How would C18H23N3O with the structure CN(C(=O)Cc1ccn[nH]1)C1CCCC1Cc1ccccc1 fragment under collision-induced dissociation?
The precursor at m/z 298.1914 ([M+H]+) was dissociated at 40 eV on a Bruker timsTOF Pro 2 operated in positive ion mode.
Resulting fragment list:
strong (>30%): 81.045 [C4H5N2+] 91.055 [C7H7+] 109.040 [C5H5N2O+]
medium (5-30%): 117.071 [C9H9+] 122.072 [C6H8N3+] 140.082 [C6H10N3O+]
